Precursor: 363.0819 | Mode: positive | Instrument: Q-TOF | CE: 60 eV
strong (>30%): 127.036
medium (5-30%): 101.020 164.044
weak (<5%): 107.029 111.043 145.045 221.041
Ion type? [M+NH4]+. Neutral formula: C14H13F2NO5S. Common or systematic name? methyl 5-{[(3,4-difluorophenyl)methyl](methyl)sulfamoyl}furan-2-carboxylate. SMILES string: COC(=O)c1ccc(S(=O)(=O)N(C)Cc2ccc(F)c(F)c2)o1.
